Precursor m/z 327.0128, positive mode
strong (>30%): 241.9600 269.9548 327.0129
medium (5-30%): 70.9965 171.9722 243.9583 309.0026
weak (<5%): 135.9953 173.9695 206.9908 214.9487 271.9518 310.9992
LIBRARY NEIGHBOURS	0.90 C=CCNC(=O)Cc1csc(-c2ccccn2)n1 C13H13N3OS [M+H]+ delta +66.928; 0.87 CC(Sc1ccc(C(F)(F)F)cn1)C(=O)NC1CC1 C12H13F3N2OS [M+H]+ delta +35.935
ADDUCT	[M+H]+
CANDIDATE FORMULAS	C12H2F4N4O3 (-2.4 ppm), C14H12Cl2N2OS (+2.4 ppm), C8H10F4O7S (-8.6 ppm); 112 CHNOPSFCl formulas within 10 ppm
FORMULA	C14H12Cl2N2OS
PRECURSOR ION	C14H13Cl2N2OS+
FRAGMENTS	309.0026 C14H11Cl2N2S+; 269.9548 C11H6Cl2NOS+; 241.9600 C10H6Cl2NS+
GROUPS	amide; benzene ring; thiazole; aryl chloride
NAME	N-cyclopropyl-2-[2-(2,4-dichlorophenyl)-1,3-thiazol-4-yl]acetamide
SMILES	c1c(Cl)ccc(-c2nc(CC(=O)NC3CC3)cs2)c1Cl
INSTRUMENT	Bruker timsTOF Pro 2
COLLISION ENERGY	20/40/60 eV combined
CCS	172.2
